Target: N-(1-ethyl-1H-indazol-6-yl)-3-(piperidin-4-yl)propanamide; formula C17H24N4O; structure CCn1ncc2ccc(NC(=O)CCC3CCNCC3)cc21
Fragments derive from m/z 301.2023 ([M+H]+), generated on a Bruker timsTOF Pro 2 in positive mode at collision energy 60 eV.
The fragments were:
abundant: 133.0641, 134.0715 [C7H8N3+]. less abundant: 77.0392 [C6H5+], 79.0546 [C6H7+], 80.0499 [C5H6N+], 82.0656 [C5H8N+], 91.0543 [C7H7+], 93.0704 [C7H9+], 94.0659 [C6H8N+], 95.0857 [C7H11+], 96.0813 [C6H10N+], 104.0500, 105.0450, 105.0575 [C7H7N+], 107.0610 [C6H7N2+], 112.1125 [C7H14N+], 117.0447 [C7H5N2+], 122.0970 [C8H12N+], 160.0869 [C9H10N3+], 162.1031 [C9H12N3+].
CCS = 181.4
